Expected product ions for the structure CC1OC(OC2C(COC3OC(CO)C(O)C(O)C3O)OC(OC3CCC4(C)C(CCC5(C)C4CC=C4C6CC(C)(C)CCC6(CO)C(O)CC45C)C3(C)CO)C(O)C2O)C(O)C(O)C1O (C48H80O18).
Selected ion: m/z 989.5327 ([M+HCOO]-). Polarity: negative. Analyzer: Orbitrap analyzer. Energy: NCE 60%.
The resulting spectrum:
119.034	16	C4H7O4-
113.024	36	C5H5O3-
101.024	75	C4H5O3-
97.029	19	C5H5O2-
89.024	48	C3H5O3-
85.029	56	C4H5O2-
73.029	31	C3H5O2-
71.013	100	C3H3O2-
59.013	62	C2H3O2-
